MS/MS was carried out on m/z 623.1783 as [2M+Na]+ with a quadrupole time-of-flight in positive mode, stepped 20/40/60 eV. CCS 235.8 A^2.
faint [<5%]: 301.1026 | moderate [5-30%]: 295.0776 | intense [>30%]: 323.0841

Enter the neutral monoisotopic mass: 300.0946. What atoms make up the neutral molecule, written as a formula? C11H11F3N6O. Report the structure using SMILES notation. FC(F)(F)c1cc(C2CC2)nn(Cc2nnn(C)n2)c1=O. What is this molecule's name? 6-cyclopropyl-2-[(2-methyl-2H-1,2,3,4-tetrazol-5-yl)methyl]-4-(trifluoromethyl)-2,3-dihydropyridazin-3-one.
